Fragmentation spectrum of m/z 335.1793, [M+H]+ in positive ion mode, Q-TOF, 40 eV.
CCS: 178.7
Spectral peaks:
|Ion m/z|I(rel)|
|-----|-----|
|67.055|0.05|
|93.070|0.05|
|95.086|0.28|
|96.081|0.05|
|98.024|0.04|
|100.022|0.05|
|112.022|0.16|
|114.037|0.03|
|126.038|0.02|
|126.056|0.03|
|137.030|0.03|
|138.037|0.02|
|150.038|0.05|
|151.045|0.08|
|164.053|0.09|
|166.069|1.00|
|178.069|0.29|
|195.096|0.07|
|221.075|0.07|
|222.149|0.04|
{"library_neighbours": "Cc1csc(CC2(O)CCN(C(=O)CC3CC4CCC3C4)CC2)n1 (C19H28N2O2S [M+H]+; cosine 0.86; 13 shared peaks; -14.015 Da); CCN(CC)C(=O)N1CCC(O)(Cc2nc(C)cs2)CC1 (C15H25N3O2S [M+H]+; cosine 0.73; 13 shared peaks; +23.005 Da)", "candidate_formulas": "C18H26N2O2S (+1.6 ppm), C11H23FN8OS (+6.2 ppm), C18H23FN2O3 (+8.2 ppm); 40 CHNOPSFCl formulas within 10 ppm", "formula": "C18H26N2O2S", "smiles": "Cc1csc(CC2(O)CCN(C(=O)C(C3CC3)C3CC3)CC2)n1"}
